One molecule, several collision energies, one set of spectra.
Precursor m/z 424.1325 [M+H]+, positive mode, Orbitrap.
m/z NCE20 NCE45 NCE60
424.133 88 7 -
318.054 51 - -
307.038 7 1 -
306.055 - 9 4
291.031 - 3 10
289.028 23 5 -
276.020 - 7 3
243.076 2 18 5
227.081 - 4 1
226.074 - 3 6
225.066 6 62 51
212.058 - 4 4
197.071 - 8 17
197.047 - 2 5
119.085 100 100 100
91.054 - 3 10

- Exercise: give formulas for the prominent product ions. 318.054 C14H12N3O4S+; 289.028 C13H9N2O4S+; 225.066 C13H9N2O2+; 197.071 C12H9N2O+; 119.085 C9H11+; 91.054 C7H7+
- Determine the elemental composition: C22H21N3O4S
- Which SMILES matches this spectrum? Cc1ccc(CNS(=O)(=O)c2ccc3c(c2)C(=O)N(C)c2ncccc2O3)cc1C
